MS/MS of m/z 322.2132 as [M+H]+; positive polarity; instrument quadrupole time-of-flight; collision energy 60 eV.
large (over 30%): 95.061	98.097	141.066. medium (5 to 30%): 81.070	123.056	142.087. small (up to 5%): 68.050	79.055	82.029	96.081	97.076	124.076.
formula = C17H27N3O3
name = rac-tert-butyl (2R,6R)-6-methyl-1-[2-(1-methyl-1H-pyrazol-5-yl)acetyl]piperidine-2-carboxylate
smiles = CC1CCCC(C(=O)OC(C)(C)C)N1C(=O)Cc1ccnn1C
